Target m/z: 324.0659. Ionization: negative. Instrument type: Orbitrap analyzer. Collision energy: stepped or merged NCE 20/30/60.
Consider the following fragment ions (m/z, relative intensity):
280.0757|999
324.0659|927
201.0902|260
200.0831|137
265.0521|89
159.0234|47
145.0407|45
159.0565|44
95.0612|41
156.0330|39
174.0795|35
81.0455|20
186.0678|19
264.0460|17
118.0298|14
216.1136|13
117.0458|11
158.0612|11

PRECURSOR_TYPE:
[M-H]-
Name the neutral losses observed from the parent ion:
CO2 (carbon dioxide) to 280.0757
Identify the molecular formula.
C13H15N3O5S
Tentative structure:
OC(=O)c1ccc(OC)cc1NS(=O)(=O)c1cn(C)nc1C
